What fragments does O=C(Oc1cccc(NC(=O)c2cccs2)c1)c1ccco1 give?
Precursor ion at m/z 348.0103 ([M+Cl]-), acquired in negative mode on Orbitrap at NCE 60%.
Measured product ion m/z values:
peaks <- data.frame(mz = c(82.996, 92.998, 134.025),
  relInt = c(100, 8, 10),
  assignment = c("C4H3S-", "C5HO2-", "C7H4NO2-"))
